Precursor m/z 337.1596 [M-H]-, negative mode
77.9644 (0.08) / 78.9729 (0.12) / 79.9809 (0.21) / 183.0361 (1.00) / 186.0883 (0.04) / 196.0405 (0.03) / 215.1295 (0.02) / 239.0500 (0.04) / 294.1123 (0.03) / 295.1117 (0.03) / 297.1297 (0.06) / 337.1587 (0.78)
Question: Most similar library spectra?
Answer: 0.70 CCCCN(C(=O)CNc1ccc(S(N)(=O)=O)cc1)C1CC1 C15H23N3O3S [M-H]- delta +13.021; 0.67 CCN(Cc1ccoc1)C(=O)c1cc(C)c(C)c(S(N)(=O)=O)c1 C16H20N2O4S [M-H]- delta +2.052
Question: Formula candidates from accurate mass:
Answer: C7H22ClF3N10 (-0.2 ppm), C17H26N2O3S (+1.4 ppm), C10H20F6N6 (+4.5 ppm); 43 CHNOPSFCl formulas within 10 ppm
Question: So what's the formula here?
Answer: C17H26N2O3S
Question: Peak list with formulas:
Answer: 183.0361 C8H9NO2S-, 79.9809 H2NO2S-, 78.9729 HNO2S-, 77.9644 NO2S-
Question: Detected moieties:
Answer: amide; sulfonamide; benzene ring
Question: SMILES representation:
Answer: Cc1cc(C)c(S(N)(=O)=O)cc1C(=O)N(CCC(C)C)C1CC1
Question: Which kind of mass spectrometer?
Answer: Bruker timsTOF Pro 2
Question: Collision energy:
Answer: 40 eV
Question: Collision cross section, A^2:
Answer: 188.8
